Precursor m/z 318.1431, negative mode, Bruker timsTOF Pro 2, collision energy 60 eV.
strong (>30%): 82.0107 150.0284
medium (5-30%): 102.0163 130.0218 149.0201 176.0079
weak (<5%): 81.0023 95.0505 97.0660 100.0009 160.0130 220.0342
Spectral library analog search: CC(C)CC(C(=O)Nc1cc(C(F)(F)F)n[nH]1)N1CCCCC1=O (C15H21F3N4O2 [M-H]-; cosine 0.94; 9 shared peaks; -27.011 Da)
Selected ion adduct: [M-H]-
What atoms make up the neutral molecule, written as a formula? C14H20F3N3O2
Composition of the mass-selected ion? C14H19F3N3O2-
What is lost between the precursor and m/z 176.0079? C9H18O
Which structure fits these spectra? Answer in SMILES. CCC(OC1CCCCC1)C(=O)Nc1cc(C(F)(F)F)n[nH]1
